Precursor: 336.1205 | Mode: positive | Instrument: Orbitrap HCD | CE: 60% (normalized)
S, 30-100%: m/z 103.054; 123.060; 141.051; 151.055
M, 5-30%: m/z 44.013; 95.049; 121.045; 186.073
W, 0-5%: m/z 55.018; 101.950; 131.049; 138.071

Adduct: [M+H]+
Which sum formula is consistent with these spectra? C18H16F3NO2
Annotation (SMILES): CC(C(=O)NC1CCOc2c(F)cccc21)c1c(F)cccc1F
